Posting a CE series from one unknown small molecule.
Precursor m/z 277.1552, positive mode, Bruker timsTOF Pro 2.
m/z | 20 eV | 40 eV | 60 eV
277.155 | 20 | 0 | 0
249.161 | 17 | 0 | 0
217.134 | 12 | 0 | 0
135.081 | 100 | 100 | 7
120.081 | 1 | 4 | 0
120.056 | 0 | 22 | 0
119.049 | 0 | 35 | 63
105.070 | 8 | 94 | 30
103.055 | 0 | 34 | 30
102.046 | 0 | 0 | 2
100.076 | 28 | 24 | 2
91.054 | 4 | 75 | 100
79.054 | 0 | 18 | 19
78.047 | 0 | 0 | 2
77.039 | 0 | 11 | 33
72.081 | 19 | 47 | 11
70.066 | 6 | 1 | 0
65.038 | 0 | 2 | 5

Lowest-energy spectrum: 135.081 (C9H11O+) on top. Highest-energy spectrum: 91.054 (C7H7+) on top.
adduct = [M+H-NH3]+
fragments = 249.161 C14H21N2O2+; 217.134 C13H17N2O+; 135.081 C9H11O+; 120.056 C8H8O+; 119.049 C8H7O+; 105.070 C8H9+; 103.055 C8H7+; 100.076 C5H10NO+
formula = C15H23N3O3
smiles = CC(C)(CNC(=O)NCc1ccc(COC)cc1)C(N)=O
